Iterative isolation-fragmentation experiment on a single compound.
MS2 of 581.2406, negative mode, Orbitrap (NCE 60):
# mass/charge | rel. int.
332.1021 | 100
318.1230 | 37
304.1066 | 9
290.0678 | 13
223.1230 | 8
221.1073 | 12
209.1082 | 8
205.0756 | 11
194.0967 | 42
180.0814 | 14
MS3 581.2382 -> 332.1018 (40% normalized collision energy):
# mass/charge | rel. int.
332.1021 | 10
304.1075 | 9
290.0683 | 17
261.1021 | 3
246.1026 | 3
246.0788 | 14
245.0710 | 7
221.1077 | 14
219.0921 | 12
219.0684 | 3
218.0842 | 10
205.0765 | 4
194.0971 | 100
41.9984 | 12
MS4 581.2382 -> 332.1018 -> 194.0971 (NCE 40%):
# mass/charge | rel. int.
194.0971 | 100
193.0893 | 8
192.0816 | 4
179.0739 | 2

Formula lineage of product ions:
C33H33N4O6- -(C17H17N2)-> C16H16N2O6- -(C2H4NO6)-> C14H12N-
ADDUCT: [M-H]-
FORMULA: C33H34N4O6
CLASS: Pyrroloindoles
SMILES: COC1C2(O)C(=O)N3C=CC(C)(C)c4[nH]c5ccccc5c4C=C3C(=O)N2C23C(CO)C(C)(C)N2c2ccccc2C13O
NAME: Okaramine D
REPORTED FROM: Penicillium simplicissimum
